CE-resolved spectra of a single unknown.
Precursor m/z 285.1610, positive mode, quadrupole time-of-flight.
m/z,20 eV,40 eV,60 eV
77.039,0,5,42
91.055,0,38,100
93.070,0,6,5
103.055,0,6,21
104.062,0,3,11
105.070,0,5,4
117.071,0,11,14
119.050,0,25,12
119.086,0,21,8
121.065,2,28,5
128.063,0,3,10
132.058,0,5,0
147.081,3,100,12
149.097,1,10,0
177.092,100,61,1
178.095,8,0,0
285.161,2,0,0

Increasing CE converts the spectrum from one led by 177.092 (C11H13O2+) to one led by 91.055 (C7H7+).
- Adduct: [M+H]+
- What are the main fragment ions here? 177.092 C11H13O2+; 149.097 C10H13O+; 147.081 C10H11O+; 128.063 C10H8+; 121.065 C8H9O+; 119.086 C9H11+; 119.050 C8H7O+; 117.071 C9H9+
- What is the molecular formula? C17H20N2O2
- Predicted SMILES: C(NCc1ccncc1)c1cc2c(cc1OC)CC(C)O2
